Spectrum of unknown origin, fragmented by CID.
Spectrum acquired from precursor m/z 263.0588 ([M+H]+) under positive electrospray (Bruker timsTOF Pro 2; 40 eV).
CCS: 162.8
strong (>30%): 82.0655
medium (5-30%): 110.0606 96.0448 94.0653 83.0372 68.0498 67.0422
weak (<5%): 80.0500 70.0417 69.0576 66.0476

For [M+H]+ the neutral molecule weighs 263.0588 - 1.0073 = 262.0515.
Of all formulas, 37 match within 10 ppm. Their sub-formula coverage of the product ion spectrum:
C6H11ClN8S -0.3 ppm, 100%
C8H8F2N4O4 +0.6 ppm, 100%
C13H11ClN2O2 +2.4 ppm, 100%
C12H11N2O3P +3.0 ppm, 100%
C8H12Cl2N6 +5.6 ppm, 100%
Both C13H11ClN2O2 and C8H12Cl2N6 account for the product ions equally. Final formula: C13H11ClN2O2 (+2.4 ppm, RDBE 9).
Proposed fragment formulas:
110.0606 C6H8NO+, loss of C7H4ClNO
96.0448 C5H6NO+, loss of C8H6ClNO
94.0653 C6H8N+, loss of C7H4ClNO2
83.0372 C4H5NO+, loss of C9H7ClNO
82.0655 C5H8N+, loss of C8H4ClNO2
69.0576 C4H7N+, loss of C9H5ClNO2
68.0498 C4H6N+, loss of C9H6ClNO2
67.0422 C4H5N+, loss of C9H7ClNO2
Fragments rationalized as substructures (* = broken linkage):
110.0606 *Cc1c(C)noc1C
96.0448 *c1c(C)noc1C
This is 3-chloro-4-[(3,5-dimethyl-1,2-oxazol-4-yl)methoxy]benzonitrile (C13H11ClN2O2): Cc1noc(C)c1COc1ccc(C#N)cc1Cl
